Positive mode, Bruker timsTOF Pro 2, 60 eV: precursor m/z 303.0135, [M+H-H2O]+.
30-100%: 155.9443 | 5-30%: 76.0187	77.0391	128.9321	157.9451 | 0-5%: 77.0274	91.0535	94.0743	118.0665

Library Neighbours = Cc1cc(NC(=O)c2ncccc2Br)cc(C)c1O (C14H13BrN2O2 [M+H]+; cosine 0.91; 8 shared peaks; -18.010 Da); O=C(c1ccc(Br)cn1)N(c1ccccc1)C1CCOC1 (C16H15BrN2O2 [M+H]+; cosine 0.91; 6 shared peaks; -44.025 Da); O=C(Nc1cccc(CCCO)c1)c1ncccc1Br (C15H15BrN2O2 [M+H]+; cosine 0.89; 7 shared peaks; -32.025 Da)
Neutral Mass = 320.0160
Formula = C14H13BrN2O2
Precursor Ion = C14H12BrN2O+
Smiles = O=C(NCc1ccccc1CO)c1ncccc1Br
